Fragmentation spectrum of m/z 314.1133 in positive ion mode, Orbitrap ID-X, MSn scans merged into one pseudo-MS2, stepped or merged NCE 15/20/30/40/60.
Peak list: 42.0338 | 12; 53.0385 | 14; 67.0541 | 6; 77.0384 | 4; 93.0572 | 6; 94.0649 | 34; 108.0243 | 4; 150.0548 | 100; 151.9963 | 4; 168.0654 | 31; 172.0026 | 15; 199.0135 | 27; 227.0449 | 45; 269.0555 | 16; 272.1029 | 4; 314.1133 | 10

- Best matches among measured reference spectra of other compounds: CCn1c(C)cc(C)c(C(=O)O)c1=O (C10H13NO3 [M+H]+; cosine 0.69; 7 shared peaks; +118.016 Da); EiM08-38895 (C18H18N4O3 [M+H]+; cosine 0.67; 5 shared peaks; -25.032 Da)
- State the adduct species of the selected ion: [M+H]+
- Exact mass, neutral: 313.1063
- Formula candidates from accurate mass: C16H15N3O4 (-0.7 ppm), C12H19F3NO3P (+1.8 ppm), C11H18F3N3O2S (-3.7 ppm), C10H21Cl2N5O2 (-3.9 ppm), C9H12F5N7 (-4.5 ppm); 23 CHNOPSFCl formulas within 5 ppm
- Formula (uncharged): C16H15N3O4
- What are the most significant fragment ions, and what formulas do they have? 272.1029 C14H14N3O3+; 269.0555 C14H9N2O4+; 172.0026 C9H2NO3+; 150.0548 C8H8NO2+; 94.0649 C6H8N+; 93.0572 C6H7N+; 77.0384 C6H5+; 42.0338 C2H4N+
- Diagnostic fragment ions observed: 77.0384 = phenyl
- Sum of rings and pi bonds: 11
- Proposed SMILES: [nH]1c(C)cc(C)c(C(=O)Nc2ccc3c(c2)NC(=O)CO3)c1=O
